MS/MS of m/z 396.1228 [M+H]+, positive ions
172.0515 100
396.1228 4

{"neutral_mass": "395.1149", "formula": "C20H18ClN5O2", "smiles": "c1cnc(-n2cccn2)c(C(=O)N(C)C2CCN(c3ccccc3Cl)C2=O)c1", "instrument": "Bruker timsTOF Pro 2", "collision_energy": "20 eV", "ccs": "186.5"}
